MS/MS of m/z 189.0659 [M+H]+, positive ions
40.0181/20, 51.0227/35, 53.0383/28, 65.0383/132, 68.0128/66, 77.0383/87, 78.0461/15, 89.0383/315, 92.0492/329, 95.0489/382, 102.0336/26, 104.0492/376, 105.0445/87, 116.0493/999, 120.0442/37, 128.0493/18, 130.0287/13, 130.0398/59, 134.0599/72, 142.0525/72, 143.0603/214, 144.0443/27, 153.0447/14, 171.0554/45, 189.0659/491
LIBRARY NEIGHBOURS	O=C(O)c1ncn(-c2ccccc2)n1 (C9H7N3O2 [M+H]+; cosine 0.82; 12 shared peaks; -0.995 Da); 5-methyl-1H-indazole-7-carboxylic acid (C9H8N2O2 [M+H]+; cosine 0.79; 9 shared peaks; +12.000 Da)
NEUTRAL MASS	188.0586
FORMULA	C10H8N2O2
FRAGMENTS	143.0603 C9H7N2+, 142.0525 C9H6N2+, 77.0383 C6H5+
RDBE	8
SMILES	O=C(O)c1cn(-c2ccccc2)cn1
INSTRUMENT	Orbitrap ID-X
COLLISION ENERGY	NCE 60
